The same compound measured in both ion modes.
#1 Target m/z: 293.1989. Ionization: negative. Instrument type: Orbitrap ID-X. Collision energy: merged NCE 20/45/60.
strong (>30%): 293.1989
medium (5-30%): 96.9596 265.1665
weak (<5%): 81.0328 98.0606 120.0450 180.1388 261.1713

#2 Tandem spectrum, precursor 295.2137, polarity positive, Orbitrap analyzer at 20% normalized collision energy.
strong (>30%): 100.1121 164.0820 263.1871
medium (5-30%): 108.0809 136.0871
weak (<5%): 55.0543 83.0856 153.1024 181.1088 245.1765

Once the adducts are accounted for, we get 294.2062 from 293.1989 as [M-H]-; 294.2064 from 295.2137 as [M+H]+.
FORMULA: C15H26N4O2
FRAGMENTS: from the [M+H]+ precursor, 263.1871 C14H23N4O+; 164.0820 C8H10N3O+; 136.0871 C7H10N3+; 108.0809 C7H10N+; 100.1121 C6H14N+
NAME: N-(2-ethyl-2-methoxybutyl)-1-[(1H-1,2,3-triazol-5-yl)methyl]cyclobutane-1-carboxamide
SMILES: CCC(CC)(CNC(=O)C1(Cc2cn[nH]n2)CCC1)OC
